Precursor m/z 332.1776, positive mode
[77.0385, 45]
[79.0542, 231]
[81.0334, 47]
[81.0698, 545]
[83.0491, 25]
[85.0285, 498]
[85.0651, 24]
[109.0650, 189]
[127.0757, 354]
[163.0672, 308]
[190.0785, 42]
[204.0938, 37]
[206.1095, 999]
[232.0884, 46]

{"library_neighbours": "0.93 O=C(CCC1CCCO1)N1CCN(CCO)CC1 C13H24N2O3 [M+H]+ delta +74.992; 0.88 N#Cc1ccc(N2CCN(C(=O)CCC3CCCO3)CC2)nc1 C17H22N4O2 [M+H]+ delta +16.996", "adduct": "[M+H]+", "formula": "C18H22FN3O2", "smiles": "N#Cc1ccc(N2CCN(C(=O)CCC3CCCO3)CC2)c(F)c1", "name": "3-fluoro-4-{4-[3-(oxolan-2-yl)propanoyl]piperazin-1-yl}benzonitrile", "instrument": "Bruker timsTOF Pro 2", "collision_energy": "40 eV", "ccs": "185.2"}
